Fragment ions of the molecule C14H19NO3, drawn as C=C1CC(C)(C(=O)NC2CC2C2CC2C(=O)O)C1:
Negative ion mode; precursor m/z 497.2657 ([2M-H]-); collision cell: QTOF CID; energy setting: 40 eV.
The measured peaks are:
# Product m/z,abundance,assignment
122.0601,4,C7H8NO-
124.0762,23,C7H10NO-
150.0913,5,C9H12NO-
164.1064,6,C10H14NO-
176.1080,19,C11H14NO-
204.1394,54,C13H18NO-
230.1185,15,C14H16NO2-
248.1291,100,C14H18NO3-
